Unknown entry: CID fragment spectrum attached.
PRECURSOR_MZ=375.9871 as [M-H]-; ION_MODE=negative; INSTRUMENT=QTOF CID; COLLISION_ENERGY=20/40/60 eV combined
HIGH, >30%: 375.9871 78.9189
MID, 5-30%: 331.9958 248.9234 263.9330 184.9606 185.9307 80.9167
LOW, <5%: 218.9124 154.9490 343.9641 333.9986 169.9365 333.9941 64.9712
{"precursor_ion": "C13H15BrNO5S-", "neutral_losses": "CO2 (carbon dioxide) to 331.9958", "formula": "C13H16BrNO5S", "rdbe": "6", "groups": "carboxylic acid, methoxy, sulfonamide, benzene ring, piperidine, aryl bromide", "smiles": "COc1ccc(Br)cc1S(=O)(=O)N1CCC(C(=O)O)CC1", "name": "1-(5-bromo-2-methoxybenzenesulfonyl)piperidine-4-carboxylic acid"}
